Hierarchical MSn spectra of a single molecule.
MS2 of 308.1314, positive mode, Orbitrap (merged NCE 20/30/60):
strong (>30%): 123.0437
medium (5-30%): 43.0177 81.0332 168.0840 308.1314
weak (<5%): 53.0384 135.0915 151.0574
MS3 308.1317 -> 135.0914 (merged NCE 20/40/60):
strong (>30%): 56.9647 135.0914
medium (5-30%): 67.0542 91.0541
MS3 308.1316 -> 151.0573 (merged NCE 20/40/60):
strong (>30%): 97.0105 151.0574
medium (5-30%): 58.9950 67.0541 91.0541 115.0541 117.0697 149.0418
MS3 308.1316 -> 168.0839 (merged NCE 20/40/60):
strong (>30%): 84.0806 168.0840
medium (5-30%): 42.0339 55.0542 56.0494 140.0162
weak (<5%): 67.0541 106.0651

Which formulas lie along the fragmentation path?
C16H22NO3S+ -(C7H11NO3)-> C9H11S+
C16H22NO3S+ -(C7H8O3)-> C9H14NS+
Adduct	[M+H]+
Formula	C16H21NO3S
Smiles	Cc1cc(C(=O)NCCC(CCO)c2cccs2)c(C)o1
